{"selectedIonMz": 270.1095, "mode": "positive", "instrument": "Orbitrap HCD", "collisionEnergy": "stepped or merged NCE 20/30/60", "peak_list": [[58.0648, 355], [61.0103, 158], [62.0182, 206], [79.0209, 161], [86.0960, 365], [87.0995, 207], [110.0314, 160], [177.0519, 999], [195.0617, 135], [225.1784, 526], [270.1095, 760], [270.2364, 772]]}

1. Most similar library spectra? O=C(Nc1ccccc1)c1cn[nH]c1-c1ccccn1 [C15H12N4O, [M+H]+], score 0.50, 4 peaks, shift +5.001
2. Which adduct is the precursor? [M+Na]+
3. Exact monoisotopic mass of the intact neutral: 247.1208
4. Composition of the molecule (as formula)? C14H17NO3
5. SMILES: O=C(O)C1CCCCC1C(=O)Nc1ccccc1
6. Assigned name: 2-(phenylcarbamoyl)cyclohexane-1-carboxylic Acid
